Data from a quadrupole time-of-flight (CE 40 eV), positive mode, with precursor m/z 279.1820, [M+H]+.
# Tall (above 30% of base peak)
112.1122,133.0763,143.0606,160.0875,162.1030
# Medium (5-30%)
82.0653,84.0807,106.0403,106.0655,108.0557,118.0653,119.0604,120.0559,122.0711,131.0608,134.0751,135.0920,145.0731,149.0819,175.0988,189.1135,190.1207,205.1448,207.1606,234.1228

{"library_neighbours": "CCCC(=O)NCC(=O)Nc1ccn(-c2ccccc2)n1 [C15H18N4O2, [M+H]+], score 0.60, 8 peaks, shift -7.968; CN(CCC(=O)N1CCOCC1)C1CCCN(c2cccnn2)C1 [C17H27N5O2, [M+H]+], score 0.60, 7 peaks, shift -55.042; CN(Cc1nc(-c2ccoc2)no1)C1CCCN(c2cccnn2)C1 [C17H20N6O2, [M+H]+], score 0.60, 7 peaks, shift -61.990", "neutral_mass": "278.1743", "candidate_formulas": "C14H22N4O2 (+1.6 ppm), C14H30OS2 (+3.3 ppm), C12H27N2O3P (-4.3 ppm), C13H27ClN2O2 (-5.0 ppm), C13H26O6 (+6.4 ppm); 7 CHNOPSFCl formulas within 10 ppm", "formula": "C14H22N4O2", "fragments": "162.1030 C9H12N3+; 160.0875 C9H10N3+; 112.1122 C7H14N+", "smiles": "CCOC(=O)c1nccc(N2CCC(C)(N(C)C)C2)n1", "name": "ethyl 4-[3-(dimethylamino)-3-methylpyrrolidin-1-yl]pyrimidine-2-carboxylate"}
